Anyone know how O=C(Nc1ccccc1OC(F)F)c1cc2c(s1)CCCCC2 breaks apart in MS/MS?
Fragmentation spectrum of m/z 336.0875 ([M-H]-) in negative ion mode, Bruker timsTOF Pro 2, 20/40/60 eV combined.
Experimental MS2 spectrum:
Abundant [over 30%]: 336.088 / 134.025 / 118.030 / 286.091 / 151.058
